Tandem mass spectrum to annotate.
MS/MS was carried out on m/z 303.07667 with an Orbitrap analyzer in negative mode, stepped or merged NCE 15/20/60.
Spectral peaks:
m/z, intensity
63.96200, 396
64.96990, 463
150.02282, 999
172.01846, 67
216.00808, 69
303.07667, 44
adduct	[M-H]-
precursor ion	C10H15N4O5S-
formula	C10H16N4O5S
rdbe	5
groups	carboxylic acid, sulfonamide, morpholine, pyrazole
smiles	Cn1nccc1C(NS(=O)(=O)N1CCOCC1)C(=O)O
